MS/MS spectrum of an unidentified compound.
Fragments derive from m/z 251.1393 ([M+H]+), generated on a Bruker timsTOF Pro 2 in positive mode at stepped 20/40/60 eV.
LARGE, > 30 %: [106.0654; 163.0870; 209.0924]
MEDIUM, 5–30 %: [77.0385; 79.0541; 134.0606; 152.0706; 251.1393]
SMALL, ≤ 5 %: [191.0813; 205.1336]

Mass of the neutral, [M+H]+ basis: 251.1393 - 1.0073 = 250.1320 Da
Candidate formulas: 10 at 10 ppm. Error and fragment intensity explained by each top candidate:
C13H18N2O3 +1.1 ppm, 100%
C8H19ClN6O +4.5 ppm, 37%
C7H19N6O2P +5.2 ppm, 35%
C11H15FN6 -8.8 ppm, 54%
Result: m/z 191.0813 explained (C10H11N2O2+, C13H18N2O3); not explained (C11H15FN6).
C13H18N2O3 explains the most fragment signal, so it is taken as the formula (+1.1 ppm, 6 rings plus double bonds).
Main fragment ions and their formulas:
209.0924 C10H13N2O3+, loss of propene (C3H6)
163.0870 C9H11N2O+, loss of C4H8O2
134.0606 C8H8NO+, loss of C5H11NO2
106.0654 C7H8N+, loss of C6H11NO3
77.0385 C6H5+, loss of C7H14N2O3
These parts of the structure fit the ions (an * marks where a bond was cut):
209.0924 *N(CC(=O)O)C(=O)c1cc(CC)ccn1
134.0606 *C(=O)c1cc(CC)ccn1
106.0654 *c1cc(CC)ccn1
This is 2-[1-(4-ethylpyridin-2-yl)-N-(propan-2-yl)formamido]acetic acid (C13H18N2O3): CCc1ccnc(C(=O)N(CC(=O)O)C(C)C)c1
